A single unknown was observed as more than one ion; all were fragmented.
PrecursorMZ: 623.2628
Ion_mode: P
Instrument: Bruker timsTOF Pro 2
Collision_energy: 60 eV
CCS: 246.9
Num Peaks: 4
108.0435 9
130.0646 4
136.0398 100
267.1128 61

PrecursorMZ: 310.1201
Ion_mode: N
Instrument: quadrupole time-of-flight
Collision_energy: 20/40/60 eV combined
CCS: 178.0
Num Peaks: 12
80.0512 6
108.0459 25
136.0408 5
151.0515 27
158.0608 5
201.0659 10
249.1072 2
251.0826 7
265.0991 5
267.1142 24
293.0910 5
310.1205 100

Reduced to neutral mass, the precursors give 311.1278 from 623.2628 as [2M+H]+; 311.1274 from 310.1201 as [M-H]-.
formula: C17H17N3O3
fragments: from the [M-H]- precursor, 267.1142 C16H15N2O2-, 251.0826 C15H11N2O2-, 201.0659 C11H9N2O2-, 151.0515 C7H7N2O2-, 108.0459 C6H6NO-
name: (3S)-2-(2-hydroxy-6-methylpyridine-4-carbonyl)-1,2,3,4-tetrahydroisoquinoline-3-carboxamide
smiles: Cc1cc(C(=O)N2Cc3ccccc3CC2C(N)=O)cc(=O)[nH]1
